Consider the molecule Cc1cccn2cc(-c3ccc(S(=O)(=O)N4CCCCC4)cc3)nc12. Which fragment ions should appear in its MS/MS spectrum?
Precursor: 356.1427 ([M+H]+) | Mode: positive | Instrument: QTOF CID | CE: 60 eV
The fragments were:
208.100   100 C14H12N2+
207.093   51 C14H11N2+
206.084   6 C14H10N2+
92.050   6
180.081   4
181.081   3
193.076   2 C13H9N2+
182.085   2
